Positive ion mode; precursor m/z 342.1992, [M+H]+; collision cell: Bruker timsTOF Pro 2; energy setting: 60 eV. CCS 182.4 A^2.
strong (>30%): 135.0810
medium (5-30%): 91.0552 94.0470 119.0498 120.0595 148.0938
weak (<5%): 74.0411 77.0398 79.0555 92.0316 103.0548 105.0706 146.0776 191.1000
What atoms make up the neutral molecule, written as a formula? C17H25F2N3O2. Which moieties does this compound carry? methoxy; tertiary amine; urea; benzene ring; piperidine. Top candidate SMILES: COc1ccc(CNC(=O)NC2CCN(CC(F)F)CC2)cc1C.
